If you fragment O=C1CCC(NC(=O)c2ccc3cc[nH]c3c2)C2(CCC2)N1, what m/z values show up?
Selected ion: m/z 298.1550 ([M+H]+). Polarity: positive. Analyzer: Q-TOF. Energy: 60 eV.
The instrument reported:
|peak_mz|int|label|
|-----|-----|-----|
|89.039|21||
|116.050|100|C8H6N+|
|144.045|17|C9H6NO+|
CCS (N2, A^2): 173.8
